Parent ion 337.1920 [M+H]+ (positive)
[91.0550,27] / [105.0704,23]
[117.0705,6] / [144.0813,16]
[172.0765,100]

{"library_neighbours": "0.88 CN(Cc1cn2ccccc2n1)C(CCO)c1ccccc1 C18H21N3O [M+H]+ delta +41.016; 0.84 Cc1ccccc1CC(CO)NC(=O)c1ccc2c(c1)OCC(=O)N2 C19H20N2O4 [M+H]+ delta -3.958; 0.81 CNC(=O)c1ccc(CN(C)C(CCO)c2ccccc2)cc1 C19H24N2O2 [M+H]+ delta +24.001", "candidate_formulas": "C21H24N2O2 (+2.8 ppm), C18H28ClF3 (+4.6 ppm), C16H22F2N6 (-8.0 ppm); 31 CHNOPSFCl formulas within 10 ppm", "formula": "C21H24N2O2", "smiles": "C(CO)C(c1ccccc1)N(C)Cc1cc2ccccc2n(C)c1=O", "name": "3-{[(3-hydroxy-1-phenylpropyl)(methyl)amino]methyl}-1-methyl-1,2-dihydroquinolin-2-one", "instrument": "Bruker timsTOF Pro 2", "collision_energy": "40 eV", "ccs": "181.4"}
